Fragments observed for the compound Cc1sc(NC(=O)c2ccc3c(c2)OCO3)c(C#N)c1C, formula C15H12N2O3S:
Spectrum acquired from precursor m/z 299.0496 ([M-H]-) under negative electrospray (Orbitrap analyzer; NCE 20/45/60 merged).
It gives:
# TALL (>30%)
299.0495 [C15H11N2O3S-]
# MEDIUM (5-30%)
150.0249 [C7H6N2S-],93.0340 [C6H5O-],271.0538 [C14H11N2O2S-],65.0139,124.0220 [C6H6NS-],121.0289 [C7H5O2-]
# SHORT (<5%)
151.0329 [C7H7N2S-]
